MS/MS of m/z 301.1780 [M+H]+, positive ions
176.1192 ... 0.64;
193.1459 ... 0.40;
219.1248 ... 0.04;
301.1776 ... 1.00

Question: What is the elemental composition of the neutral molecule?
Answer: C15H20N6O
Question: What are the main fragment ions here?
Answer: 219.1248 C11H15N4O+, 193.1459 C10H17N4+, 176.1192 C10H14N3+
Question: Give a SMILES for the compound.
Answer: Cc1[nH]ncc1C(=O)N1CCCC1c1ccc(N(C)C)nn1
Question: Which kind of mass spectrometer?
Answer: Bruker timsTOF Pro 2
Question: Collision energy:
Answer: 20 eV
